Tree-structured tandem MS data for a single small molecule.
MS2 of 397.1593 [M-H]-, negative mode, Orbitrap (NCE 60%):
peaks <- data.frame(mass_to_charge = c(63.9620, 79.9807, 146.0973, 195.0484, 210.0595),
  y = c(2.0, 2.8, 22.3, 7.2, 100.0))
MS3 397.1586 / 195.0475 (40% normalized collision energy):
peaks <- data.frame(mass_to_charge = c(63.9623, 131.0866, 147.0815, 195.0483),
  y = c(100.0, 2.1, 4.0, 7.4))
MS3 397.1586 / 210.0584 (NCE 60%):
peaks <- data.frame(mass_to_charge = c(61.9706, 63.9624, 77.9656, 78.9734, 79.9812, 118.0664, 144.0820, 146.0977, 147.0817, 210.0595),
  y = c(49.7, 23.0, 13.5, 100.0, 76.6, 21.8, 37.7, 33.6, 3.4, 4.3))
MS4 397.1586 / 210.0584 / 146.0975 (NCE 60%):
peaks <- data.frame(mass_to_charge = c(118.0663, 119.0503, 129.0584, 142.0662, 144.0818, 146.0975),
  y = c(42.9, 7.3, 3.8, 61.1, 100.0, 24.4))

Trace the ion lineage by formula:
C22H25N2O3S-, minus C12H14N2O gives C10H11O2S-
C22H25N2O3S-, minus C12H13NO gives C10H12NO2S-, minus O2S gives C10H12N-
Formula	C22H26N2O3S
Smiles	Cc1ccc(N2CC(CNS(=O)(=O)c3ccc4c(c3)CCCC4)CC2=O)cc1
